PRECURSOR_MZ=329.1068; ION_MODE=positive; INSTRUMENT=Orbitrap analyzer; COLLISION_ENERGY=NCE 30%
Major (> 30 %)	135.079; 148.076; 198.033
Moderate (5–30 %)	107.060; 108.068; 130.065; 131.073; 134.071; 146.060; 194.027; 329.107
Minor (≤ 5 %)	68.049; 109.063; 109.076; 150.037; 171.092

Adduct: [M+H]+
Neutral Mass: 328.0994
Precursor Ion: C16H17N4O2S+
Fragments: 198.033 C7H8N3O2S+; 135.079 C7H9N3+; 134.071 C7H8N3+
Formula: C16H16N4O2S
Rdbe: 11
Groups: aniline nitrogen; sulfonamide; benzene ring; indole; pyrimidine
Smiles: c12cccc(S(=O)(=O)Nc3cnc(C4CC4)nc3)c1n(C)cc2
